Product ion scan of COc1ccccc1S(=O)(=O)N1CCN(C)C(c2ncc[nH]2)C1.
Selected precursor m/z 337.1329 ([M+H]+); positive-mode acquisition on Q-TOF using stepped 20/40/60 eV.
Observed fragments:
strong (>30%): 97.0772 [C5H9N2+] 269.0961 [C12H17N2O3S+] 337.1337 [C15H21N4O3S+]
medium (5-30%): 69.0467 [C3H5N2+] 82.0537 [C4H6N2+]
weak (<5%): 81.0456 [C4H5N2+] 83.0620 [C4H7N2+] 96.0692 [C5H8N2+]
CCS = 172.7
